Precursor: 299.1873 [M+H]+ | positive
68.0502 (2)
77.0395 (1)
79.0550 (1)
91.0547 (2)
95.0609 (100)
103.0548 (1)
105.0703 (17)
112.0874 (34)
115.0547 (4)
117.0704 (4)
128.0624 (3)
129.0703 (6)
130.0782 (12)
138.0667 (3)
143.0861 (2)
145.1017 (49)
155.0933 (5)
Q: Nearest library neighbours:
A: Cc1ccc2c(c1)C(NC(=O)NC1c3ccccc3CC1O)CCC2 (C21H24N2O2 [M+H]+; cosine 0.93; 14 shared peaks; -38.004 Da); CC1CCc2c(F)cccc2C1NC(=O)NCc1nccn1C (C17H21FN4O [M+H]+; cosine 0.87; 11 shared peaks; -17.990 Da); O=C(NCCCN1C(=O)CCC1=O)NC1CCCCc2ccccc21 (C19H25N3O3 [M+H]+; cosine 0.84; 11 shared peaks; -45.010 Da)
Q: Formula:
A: C17H22N4O
Q: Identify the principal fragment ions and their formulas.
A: 145.1017 C11H13+, 130.0782 C10H10+, 112.0874 C5H10N3+, 105.0703 C8H9+, 95.0609 C5H7N2+
Q: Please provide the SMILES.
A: Cc1ccc2c(c1)C(NC(=O)NCc1cn(C)cn1)C(C)C2
Q: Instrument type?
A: Bruker timsTOF Pro 2
Q: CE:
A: 20/40/60 eV combined
Q: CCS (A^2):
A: 177.4
